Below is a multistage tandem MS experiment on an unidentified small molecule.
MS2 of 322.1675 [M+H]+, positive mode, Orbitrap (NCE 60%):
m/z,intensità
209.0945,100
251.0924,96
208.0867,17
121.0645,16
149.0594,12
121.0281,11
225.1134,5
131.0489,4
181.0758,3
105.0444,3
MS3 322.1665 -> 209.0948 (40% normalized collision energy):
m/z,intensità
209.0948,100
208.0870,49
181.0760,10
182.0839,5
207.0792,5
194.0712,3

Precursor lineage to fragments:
C18H20N5O+ -(C5H9N2O)-> C13H11N3+
Formula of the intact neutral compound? C18H19N5O. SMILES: c1ccc2c(c1)ncn2-c1ccc(CNC(=O)NC2CCC2)cn1. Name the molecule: 1-{[6-(1H-1,3-benzodiazol-1-yl)pyridin-3-yl]methyl}-3-cyclobutylurea.
